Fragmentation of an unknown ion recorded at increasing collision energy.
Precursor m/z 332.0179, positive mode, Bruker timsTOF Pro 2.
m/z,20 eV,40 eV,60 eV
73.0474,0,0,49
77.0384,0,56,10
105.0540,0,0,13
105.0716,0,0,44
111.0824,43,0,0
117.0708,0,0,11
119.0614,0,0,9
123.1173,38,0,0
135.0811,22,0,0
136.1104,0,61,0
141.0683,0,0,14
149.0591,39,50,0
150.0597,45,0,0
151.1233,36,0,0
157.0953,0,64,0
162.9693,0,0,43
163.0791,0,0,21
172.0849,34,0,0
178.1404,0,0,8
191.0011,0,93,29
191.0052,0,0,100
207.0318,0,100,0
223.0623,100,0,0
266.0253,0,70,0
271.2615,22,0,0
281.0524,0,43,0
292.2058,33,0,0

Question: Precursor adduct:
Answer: [M+H]+
Question: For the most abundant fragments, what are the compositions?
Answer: 266.0253 C12H12NO2S2+, 135.0811 C9H11O+, 117.0708 C9H9+, 77.0384 C6H5+
Question: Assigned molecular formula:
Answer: C13H14ClNO3S2
Question: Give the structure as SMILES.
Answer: COc1ccccc1CCNS(=O)(=O)c1ccc(Cl)s1
